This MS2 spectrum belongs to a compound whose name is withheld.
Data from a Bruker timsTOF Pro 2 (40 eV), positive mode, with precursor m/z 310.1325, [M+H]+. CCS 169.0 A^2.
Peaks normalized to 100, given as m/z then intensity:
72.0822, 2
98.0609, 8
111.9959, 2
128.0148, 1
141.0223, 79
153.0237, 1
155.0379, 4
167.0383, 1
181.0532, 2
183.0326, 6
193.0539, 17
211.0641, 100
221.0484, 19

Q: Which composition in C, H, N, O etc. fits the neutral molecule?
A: C15H20ClN3O2
Q: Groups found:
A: amide, alcohol, aniline nitrogen, pyridine, piperidine, pyrrolidine, aryl chloride
Q: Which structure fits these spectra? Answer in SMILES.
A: OC1(C(=O)N2CCCC2)CCCN(c2ccc(Cl)cn2)C1
